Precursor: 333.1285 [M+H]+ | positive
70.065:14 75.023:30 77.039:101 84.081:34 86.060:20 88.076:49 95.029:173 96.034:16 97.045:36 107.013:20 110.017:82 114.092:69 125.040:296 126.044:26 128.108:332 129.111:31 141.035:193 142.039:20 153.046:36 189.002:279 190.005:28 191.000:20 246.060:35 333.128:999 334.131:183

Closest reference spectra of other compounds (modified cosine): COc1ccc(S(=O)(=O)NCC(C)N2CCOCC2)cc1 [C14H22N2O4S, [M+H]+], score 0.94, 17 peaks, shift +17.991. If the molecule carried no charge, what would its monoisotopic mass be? 332.1206. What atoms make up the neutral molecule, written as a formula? C14H21FN2O4S. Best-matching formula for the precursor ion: C14H22FN2O4S+. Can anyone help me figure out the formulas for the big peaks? 189.002 C7H6FO3S+; 128.108 C7H14NO+; 125.040 C7H6FO+; 95.029 C6H4F+; 77.039 C6H5+. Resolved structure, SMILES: COc1ccc(S(=O)(=O)NCC(C)N2CCOCC2)cc1F. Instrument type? Bruker timsTOF Pro 2. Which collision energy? stepped 20/40/60 eV. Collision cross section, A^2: 173.1.
